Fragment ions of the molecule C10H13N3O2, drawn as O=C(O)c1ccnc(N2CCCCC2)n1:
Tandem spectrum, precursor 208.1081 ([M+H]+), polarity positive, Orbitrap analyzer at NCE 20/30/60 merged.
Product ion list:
moz: [162.1026,208.1081,69.0696,106.0398,94.0397,164.1183,79.0288,41.0384]
int: [100,73,15,14,11,7,6,6]
ion: ["C9H12N3+","C10H14N3O2+","C5H9+","C5H4N3+","C4H4N3+","C9H14N3+","C4H3N2+","C3H5+"]
